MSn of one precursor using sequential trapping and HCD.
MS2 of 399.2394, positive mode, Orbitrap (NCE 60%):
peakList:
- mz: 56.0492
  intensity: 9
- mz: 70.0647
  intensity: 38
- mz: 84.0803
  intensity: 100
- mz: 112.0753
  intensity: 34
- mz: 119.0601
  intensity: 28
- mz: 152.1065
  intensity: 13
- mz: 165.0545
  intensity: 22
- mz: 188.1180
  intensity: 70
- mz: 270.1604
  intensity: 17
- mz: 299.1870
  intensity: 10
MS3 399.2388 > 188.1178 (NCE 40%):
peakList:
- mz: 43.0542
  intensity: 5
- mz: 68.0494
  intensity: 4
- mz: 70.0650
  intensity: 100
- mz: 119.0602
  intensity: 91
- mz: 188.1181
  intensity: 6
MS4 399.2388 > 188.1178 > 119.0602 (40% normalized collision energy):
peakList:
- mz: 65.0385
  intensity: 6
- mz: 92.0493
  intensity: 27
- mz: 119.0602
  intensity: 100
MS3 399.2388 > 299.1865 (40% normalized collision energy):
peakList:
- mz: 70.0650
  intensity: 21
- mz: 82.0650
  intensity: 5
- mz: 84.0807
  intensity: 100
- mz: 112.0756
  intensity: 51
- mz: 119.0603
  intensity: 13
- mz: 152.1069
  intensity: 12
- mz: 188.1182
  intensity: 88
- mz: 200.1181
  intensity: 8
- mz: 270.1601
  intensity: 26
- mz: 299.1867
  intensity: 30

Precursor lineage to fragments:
C22H31N4O3+ -(C11H17NO3)-> C11H14N3+ -(C4H7N)-> C7H7N2+
C22H31N4O3+ -(C5H8O2)-> C17H23N4O+
Which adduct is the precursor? [M+H]+
Which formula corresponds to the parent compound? C22H30N4O3
Give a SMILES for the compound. CC(C)(C)OC(=O)N1CCCC(C(=O)N2CCC(n3cnc4ccccc43)C2)C1
